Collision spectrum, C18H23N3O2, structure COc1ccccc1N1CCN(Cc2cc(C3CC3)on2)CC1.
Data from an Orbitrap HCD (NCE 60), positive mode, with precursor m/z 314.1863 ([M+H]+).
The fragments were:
190.110:999 70.065:923 134.060:192 162.091:164 150.091:161 205.133:125 175.086:119 42.034:101
